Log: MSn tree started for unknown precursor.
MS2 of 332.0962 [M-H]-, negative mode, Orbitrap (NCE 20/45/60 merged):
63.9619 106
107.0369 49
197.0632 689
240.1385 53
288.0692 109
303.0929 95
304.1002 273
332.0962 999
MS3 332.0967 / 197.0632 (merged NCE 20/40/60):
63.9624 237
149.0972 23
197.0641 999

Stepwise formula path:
C17H18NO4S-, minus C7H5NO2 gives C10H13O2S-
FORMULA	C17H19NO4S
SMILES	CC(C)(C)c1ccc(S(=O)(=O)Nc2ccc3c(c2)OCO3)cc1
